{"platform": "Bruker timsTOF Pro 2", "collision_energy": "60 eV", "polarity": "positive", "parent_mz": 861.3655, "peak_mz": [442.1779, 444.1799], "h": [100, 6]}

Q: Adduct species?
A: [2M+Na]+
Q: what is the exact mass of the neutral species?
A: 419.1879
Q: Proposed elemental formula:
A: C21H29N3O4S
Q: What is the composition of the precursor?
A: C42H58N6NaO8S2+
